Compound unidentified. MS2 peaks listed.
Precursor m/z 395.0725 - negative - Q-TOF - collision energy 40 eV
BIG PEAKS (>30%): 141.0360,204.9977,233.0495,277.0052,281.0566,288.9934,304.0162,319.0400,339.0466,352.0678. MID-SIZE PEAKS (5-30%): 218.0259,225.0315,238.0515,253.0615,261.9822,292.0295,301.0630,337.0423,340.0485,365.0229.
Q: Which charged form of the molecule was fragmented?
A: [M-H]-
Q: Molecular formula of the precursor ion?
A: C17H16FN2O6S-
Q: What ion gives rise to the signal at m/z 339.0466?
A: C14H12FN2O5S-
Q: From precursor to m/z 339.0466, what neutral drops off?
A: C3H4O
Q: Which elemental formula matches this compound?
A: C17H17FN2O6S
Q: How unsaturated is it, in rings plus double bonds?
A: 10
Q: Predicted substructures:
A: lactam, methoxy, aniline nitrogen, sulfonamide, benzene ring, aryl fluoride
Q: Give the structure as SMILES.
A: COc1cc(F)c(S(=O)(=O)Nc2ccc3c(c2)NC(=O)C(C)O3)cc1OC
